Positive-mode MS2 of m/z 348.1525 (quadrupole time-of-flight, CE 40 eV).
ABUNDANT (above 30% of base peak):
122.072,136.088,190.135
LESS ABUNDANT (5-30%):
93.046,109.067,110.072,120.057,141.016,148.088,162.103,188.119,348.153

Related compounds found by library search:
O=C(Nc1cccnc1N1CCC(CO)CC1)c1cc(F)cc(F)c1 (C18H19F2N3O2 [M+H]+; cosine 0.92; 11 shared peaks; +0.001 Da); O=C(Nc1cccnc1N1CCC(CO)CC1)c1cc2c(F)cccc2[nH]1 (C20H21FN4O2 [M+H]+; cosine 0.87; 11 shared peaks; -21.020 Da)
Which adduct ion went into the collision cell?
[M+H]+
Proposed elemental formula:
C18H19F2N3O2
Q: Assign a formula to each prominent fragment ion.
162.103 C9H12N3+; 141.016 C7H3F2O+
Note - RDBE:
10
Detected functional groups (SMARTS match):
amide, alcohol, benzene ring, pyridine, piperidine, aryl fluoride
Give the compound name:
2,5-difluoro-N-{2-[4-(hydroxymethyl)piperidin-1-yl]pyridin-3-yl}benzamide
Top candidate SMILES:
O=C(Nc1cccnc1N1CCC(CO)CC1)c1cc(F)ccc1F
